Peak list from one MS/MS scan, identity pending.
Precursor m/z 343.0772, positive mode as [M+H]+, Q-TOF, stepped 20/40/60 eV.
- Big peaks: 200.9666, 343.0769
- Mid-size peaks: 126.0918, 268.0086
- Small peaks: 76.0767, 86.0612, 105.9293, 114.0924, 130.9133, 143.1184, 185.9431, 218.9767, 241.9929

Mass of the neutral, [M+H]+ basis: 343.0772 - 1.0073 = 342.0699 Da
The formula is C13H19BrN4O2 (+2.3 ppm, RDBE 6).
Proposed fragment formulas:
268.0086 C10H11BrN3O+, loss of C3H9NO
200.9666 C6H6BrN2O+, loss of C7H14N2O
126.0918 C7H12NO+, loss of C6H8BrN3O
Annotation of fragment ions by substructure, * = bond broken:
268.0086 *C1CN(C(=O)c2[nH]nc(CC)c2Br)CC1*
200.9666 *C(=O)c1[nH]nc(CC)c1Br
126.0918 *CC1OCCN(C)C1C*
Match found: C13H19BrN4O2 / CCc1n[nH]c(C(=O)N2CC3OCCN(C)C3C2)c1Br
